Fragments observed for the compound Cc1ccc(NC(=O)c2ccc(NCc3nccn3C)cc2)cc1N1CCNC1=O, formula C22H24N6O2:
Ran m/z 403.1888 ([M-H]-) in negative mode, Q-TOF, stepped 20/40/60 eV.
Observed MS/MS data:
* [403.190,100]
* [252.114,69]
* [308.128,17]
* [307.122,7]
Ion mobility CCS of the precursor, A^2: 214.2
